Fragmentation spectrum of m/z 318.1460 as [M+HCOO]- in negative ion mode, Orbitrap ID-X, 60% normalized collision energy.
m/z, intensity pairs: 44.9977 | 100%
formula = C15H19N3O2
smiles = CCc1nn(C)cc1C(=O)NCc1ccc(CO)cc1
